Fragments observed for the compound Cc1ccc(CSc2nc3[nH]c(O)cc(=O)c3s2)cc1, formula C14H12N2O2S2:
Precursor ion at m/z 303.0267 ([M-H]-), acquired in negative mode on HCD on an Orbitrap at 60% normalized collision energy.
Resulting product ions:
strong (>30%): 138.9727 94.9829
medium (5-30%): 197.9555 57.9751
